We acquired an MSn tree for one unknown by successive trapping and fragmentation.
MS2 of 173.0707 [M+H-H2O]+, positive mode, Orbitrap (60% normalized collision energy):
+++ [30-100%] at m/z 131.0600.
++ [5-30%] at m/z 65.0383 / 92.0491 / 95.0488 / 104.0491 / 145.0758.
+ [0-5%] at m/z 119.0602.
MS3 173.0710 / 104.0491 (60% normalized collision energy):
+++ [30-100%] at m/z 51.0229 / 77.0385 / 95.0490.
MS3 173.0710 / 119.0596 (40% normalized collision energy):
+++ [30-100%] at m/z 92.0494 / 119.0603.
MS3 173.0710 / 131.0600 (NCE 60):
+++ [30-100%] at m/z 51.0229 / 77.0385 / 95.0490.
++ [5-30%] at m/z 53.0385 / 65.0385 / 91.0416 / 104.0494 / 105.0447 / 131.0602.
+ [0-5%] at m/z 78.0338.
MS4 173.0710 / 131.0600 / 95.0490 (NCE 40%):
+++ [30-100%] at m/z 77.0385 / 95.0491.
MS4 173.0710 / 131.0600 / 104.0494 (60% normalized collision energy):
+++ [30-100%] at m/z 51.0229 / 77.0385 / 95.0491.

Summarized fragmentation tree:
C10H9N2O+, minus C3H2O gives C7H7N2+
C10H9N2O+, minus C2H2O gives C8H7N2+, minus CHN gives C7H6N+
FORMULA: C10H10N2O2
SMILES: O=C(O)CCc1nc2ccccc2[nH]1
NAME: Procodazole
